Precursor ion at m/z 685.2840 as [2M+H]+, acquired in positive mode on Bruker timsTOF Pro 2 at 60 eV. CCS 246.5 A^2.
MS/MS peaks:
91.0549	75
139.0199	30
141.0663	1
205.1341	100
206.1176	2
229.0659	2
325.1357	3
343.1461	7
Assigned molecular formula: C19H19FN2O3. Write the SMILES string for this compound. C1(CNC(=O)c2ccc(F)cc2O)CC(=O)N(Cc2ccccc2)C1.
